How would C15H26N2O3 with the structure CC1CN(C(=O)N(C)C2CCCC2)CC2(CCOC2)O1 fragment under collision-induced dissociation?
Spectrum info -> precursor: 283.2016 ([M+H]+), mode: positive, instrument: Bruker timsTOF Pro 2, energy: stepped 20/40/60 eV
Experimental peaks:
mz,intensity,formula
126.092,100,C7H12NO+
283.203,86,C15H27N2O3+
184.098,40,C9H14NO3+
215.140,29,C10H19N2O3+
101.060,16,C5H9O2+
156.103,14,C8H14NO2+
158.119,11,C8H16NO2+
83.050,10,C5H7O+
140.108,7,C8H14NO+
84.045,4,C4H6NO+
213.160,4,C11H21N2O2+
88.076,4,C4H10NO+
69.071,2,C5H9+
CCS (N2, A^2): 166.7
